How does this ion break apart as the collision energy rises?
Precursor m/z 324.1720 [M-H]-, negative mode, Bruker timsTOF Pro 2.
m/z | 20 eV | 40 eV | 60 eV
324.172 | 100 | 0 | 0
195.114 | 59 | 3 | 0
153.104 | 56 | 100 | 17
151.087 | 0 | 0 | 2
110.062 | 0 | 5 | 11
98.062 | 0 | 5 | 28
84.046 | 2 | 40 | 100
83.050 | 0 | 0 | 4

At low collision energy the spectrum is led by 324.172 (C19H22N3O2-); at high energy, 84.046 (C4H6NO-) takes over.
Q: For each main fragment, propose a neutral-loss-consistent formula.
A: 195.114 C10H15N2O2-; 153.104 C8H13N2O-; 110.062 C6H8NO-; 98.062 C5H8NO-; 84.046 C4H6NO-
Q: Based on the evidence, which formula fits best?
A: C19H23N3O2
Q: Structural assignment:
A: O=C(CCc1c[nH]c2ccccc12)N1CCN(C(=O)C2CC2)CC1
